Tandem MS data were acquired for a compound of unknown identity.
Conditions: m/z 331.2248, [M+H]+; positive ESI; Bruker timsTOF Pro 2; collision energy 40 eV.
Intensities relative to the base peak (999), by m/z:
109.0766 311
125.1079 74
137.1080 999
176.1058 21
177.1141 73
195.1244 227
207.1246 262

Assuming [M+H]+, subtracting the adduct gives 331.2248 - 1.0073 = 330.2175 Da for the neutral.
Tolerance 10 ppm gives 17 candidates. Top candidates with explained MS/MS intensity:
C14H27FN6O2 -1.3 ppm, 82%
C17H26N6O +2.2 ppm, 99%
C15H31N4O2P -2.8 ppm, 82%
C17H34N2S2 +3.6 ppm, 95%
C14H30N6OS -8.0 ppm, 82%
m/z 177.1141 unexplained by C17H34N2S2; explained by C17H26N6O as C9H13N4+.
Note: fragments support C17H26N6O best. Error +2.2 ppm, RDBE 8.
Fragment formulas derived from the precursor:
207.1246 C10H15N4O+, loss of C7H12N2
195.1244 C9H15N4O+, loss of C8H12N2
177.1141 C9H13N4+, loss of C8H14N2O
137.1080 C8H13N2+, loss of C9H14N4O
125.1079 C7H13N2+, loss of C10H14N4O
109.0766 C6H9N2+, loss of C11H18N4O
Conclusion: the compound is CCn1nc(C)c(CNc2cc(N3CCCC3CO)ncn2)c1C, formula C17H26N6O.
